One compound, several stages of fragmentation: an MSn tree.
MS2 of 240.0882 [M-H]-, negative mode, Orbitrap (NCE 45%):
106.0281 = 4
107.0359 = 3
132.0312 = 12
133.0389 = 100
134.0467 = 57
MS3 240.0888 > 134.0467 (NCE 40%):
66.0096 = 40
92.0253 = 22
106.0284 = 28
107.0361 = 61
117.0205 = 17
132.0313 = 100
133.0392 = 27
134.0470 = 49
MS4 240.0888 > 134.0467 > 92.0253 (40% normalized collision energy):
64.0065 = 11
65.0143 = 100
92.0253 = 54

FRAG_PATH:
C12H10N5O- -(C7H6O)-> C5H4N5- -(CH2N2)-> C4H2N3-
{"formula": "C12H11N5O", "class": "Purines and purine derivatives", "smiles": "Oc1cccc(CNc2ncnc3nc[nH]c23)c1", "name": "3-[(9H-purin-6-ylamino)methyl]phenol"}
